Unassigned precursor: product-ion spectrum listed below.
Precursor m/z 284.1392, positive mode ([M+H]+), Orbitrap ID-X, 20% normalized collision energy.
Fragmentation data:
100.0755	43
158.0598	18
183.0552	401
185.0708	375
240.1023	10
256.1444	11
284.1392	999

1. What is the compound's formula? C16H17N3O2
2. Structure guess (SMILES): CC1CN(C(=O)c2cncnc2-c2ccccc2)CCO1
